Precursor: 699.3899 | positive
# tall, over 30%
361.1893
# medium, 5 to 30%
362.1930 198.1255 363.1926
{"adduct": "[2M+Na]+", "formula": "C21H26N2O2", "smiles": "CCCN(C(=O)NCc1ccccc1OC)C1CCc2ccccc21", "instrument": "Bruker timsTOF Pro 2", "collision_energy": "60 eV", "ccs": "258.9"}
